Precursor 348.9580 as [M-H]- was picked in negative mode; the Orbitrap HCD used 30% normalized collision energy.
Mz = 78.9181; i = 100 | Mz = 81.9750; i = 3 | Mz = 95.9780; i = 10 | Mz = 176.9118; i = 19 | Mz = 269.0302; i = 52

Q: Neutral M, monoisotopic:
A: 349.9649
Q: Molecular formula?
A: C10H9BrF2N4OS
Q: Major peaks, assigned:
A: 269.0302 C10H7F2N4OS-
Q: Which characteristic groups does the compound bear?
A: amide, pyrazole, thiazole, aryl bromide
Q: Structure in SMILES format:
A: Cc1cc(C(F)F)nn1CC(=O)Nc1ncc(Br)s1
